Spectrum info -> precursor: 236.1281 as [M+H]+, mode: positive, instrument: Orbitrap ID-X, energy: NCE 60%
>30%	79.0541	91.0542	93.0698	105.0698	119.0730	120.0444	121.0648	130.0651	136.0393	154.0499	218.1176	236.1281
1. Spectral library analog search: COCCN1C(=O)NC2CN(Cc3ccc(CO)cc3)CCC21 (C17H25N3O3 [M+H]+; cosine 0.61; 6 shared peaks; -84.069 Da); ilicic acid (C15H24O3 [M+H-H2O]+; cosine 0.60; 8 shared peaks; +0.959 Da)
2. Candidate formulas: C13H17NO3 (-0.1 ppm), C6H17N7OS (-3.0 ppm), C8H18ClN5O (+3.6 ppm); 6 CHNOPSFCl formulas within 5 ppm
3. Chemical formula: C13H17NO3
4. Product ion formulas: 218.1176 C13H16NO2+, 154.0499 C7H8NO3+, 136.0393 C7H6NO2+, 130.0651 C9H8N+, 120.0444 C7H6NO+, 119.0730 C8H9N+
5. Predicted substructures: carboxylic acid, pyridine
6. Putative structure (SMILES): CC(C)C1CCc2[nH]c(=O)c(C(=O)O)cc2C1
